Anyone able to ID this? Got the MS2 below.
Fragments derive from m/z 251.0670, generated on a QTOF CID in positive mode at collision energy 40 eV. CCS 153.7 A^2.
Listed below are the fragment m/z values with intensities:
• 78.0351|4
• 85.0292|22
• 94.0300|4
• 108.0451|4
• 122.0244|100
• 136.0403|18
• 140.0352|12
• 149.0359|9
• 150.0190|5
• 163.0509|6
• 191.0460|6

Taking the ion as [M+H]+, the neutral mass is 251.0670 - 1.0073 = 250.0597 Da.
Within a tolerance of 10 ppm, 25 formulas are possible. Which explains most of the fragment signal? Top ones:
C11H10N2O5 +3.0 ppm, 100%
C9H12F2N2O2S +3.9 ppm, 92%
C9H7FN6O2 -6.9 ppm, 94%
C10H11N4O2P -9.0 ppm, 90%
C11H11ClN4O -9.7 ppm, 76%
Given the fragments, C11H10N2O5 is the most plausible formula (+3.0 ppm; RDBE 8).
Fragment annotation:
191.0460 C9H7N2O3+, loss of C2H4O2
149.0359 C7H5N2O2+, loss of C4H6O3
136.0403 C7H6NO2+, loss of C4H5NO3
122.0244 C6H4NO2+, loss of C5H7NO3
85.0292 C4H5O2+, loss of C7H6N2O3
Fragment-to-structure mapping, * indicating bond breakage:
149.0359 *NC(=O)c1ccc(C(*)=O)cn1
136.0403 *C(=O)c1ccc(C(*)=O)nc1
122.0244 *c1ccc(C(=O)O)cn1
85.0292 *C1COC(=O)C1
This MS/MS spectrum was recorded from O=C1CC(NC(=O)c2ccc(C(=O)O)cn2)CO1, which has the formula C11H10N2O5.
